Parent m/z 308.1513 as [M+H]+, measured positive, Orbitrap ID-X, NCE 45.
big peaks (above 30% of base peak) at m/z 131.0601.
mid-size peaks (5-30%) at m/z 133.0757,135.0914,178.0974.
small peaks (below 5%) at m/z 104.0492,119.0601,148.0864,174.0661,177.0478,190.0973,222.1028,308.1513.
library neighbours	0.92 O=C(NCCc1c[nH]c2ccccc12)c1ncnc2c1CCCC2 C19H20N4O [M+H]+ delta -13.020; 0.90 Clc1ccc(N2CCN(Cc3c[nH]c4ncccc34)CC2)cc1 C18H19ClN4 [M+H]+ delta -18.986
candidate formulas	C14H26FNOS2 (+0.1 ppm), C9H19ClFN9 (+1.4 ppm), C17H17N5O (+2.3 ppm), C9H18F5N5O (+2.8 ppm); 13 CHNOPSFCl formulas within 5 ppm
formula	C17H17N5O
rdbe	12
smiles	c1ccc2nc(CNC(=O)c3cc(C)nc(C4CC4)n3)[nH]c2c1
